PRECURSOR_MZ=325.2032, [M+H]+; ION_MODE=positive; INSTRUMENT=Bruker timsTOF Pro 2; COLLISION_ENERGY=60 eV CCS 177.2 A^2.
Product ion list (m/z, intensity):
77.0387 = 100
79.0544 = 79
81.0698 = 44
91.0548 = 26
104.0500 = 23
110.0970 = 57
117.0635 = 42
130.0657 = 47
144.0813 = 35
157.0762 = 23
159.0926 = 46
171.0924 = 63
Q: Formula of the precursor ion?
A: C19H25N4O+
Q: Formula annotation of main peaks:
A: 171.0924 C11H11N2+; 159.0926 C10H11N2+; 110.0970 C7H12N+; 79.0544 C6H7+; 77.0387 C6H5+
Q: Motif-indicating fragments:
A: 77.0387 = phenyl
Q: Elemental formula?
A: C19H24N4O
Q: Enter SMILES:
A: O=C(NCCc1ccnn1-c1ccccc1)C1NCC12CCCC2
Q: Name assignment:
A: N-[2-(1-phenyl-1H-pyrazol-5-yl)ethyl]-2-azaspiro[3.4]octane-1-carboxamide
